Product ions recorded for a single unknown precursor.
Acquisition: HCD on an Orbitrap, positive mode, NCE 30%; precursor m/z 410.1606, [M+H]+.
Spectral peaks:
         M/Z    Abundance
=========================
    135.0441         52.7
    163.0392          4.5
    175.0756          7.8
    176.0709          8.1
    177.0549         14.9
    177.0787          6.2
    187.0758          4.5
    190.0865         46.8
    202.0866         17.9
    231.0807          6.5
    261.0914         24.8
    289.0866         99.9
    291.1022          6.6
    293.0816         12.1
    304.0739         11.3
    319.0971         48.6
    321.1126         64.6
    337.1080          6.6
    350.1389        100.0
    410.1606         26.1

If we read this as [M+H]+, the neutral should be 410.1606 - 1.0073 = 409.1533 Da.
5 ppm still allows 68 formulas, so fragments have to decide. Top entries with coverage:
C14H25FN5O6P +1.7 ppm, 95%
C23H23NO6 +1.9 ppm, 100%
C13H21F2N7O6 +2.9 ppm, 94%
Scoring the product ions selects C23H23NO6 (mass error +1.9 ppm, RDBE 13).
Annotated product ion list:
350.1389 C21H20NO4+, loss of acetic acid (C2H4O2)
321.1126 C20H17O4+, loss of C3H7NO2
319.0971 C20H15O4+, loss of C3H9NO2
289.0866 C19H13O3+, loss of C4H11NO3
261.0914 C18H13O2+, loss of C5H11NO4
190.0865 C11H12NO2+, loss of C12H12O4
135.0441 C8H7O2+, loss of C15H17NO4; methylenedioxybenzyl or methoxybenzoyl
Proposed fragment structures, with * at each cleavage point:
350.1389 *C1Cc2cc3c(cc2C2N(C)Cc4c(ccc5c4OCO5)C12C)OCO3
Biosynthetic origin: Alkaloids; Tyrosine alkaloids; Isoquinoline alkaloids
Give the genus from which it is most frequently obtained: Corydalis
Which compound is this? Acetylcorynoline, C23H23NO6, SMILES C1Oc2ccc3c(c2O1)CN(C)C1c2cc4c(cc2CC(OC(C)=O)C31C)OCO4.
